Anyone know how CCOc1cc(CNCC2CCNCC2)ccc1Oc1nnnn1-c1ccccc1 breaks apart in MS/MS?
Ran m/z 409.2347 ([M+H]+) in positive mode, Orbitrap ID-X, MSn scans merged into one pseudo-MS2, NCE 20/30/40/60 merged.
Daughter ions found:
strong (>30%): 98.0963 [C6H12N+] 239.0815 267.1131 409.2350 [C22H29N6O2+]
medium (5-30%): 96.0806 [C6H10N+] 113.1072 [C6H13N2+] 117.0444 211.0866
